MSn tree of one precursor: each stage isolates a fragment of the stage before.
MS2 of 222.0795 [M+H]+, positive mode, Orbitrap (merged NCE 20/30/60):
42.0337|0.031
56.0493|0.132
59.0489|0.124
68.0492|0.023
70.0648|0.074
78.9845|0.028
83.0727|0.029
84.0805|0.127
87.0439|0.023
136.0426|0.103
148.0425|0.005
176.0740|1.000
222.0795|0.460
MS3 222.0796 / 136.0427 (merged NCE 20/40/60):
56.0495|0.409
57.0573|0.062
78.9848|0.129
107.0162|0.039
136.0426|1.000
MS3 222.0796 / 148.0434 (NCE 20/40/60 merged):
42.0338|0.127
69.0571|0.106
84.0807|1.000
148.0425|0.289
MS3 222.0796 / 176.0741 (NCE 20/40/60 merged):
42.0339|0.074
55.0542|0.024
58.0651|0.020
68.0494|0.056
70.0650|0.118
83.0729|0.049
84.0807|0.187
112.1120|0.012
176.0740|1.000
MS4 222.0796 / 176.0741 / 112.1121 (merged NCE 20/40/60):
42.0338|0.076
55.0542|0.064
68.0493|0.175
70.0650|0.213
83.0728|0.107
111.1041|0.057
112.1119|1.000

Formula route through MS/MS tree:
C8H16NO4S+, minus C4H6O2 gives C4H10NO2S+
C8H16NO4S+, minus C3H6O2 gives C5H10NO2S+
C8H16NO4S+, minus CH2O2 gives C7H14NO2S+, minus O2S gives C7H14N+
Formula	C8H15NO4S
Smiles	CC(C)(C(=O)O)N1CCS(=O)(=O)CC1
